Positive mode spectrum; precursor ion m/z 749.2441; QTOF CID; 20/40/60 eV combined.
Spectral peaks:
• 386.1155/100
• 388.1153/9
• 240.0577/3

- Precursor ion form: [2M+Na]+
- Assigned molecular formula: C18H17N7S
- The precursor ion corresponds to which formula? C36H34N14NaS2+
- What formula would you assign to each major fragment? 386.1155 C18H17N7NaS+
- Connectivity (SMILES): CCc1ccc(-c2nc(SCc3nnnn3-c3ccccc3)n[nH]2)cc1
